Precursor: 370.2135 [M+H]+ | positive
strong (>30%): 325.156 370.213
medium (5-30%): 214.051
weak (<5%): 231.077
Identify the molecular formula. C21H27N3O3. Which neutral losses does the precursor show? C2H7N (dimethylamine or ethylamine) to 325.156. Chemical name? N-[4-({[1-(dimethylamino)cyclohexyl]methyl}carbamoyl)phenyl]furan-2-carboxamide. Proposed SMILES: CN(C)C1(CNC(=O)c2ccc(NC(=O)c3ccco3)cc2)CCCCC1. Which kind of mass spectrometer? Bruker timsTOF Pro 2. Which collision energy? 20 eV. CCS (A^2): 199.8.
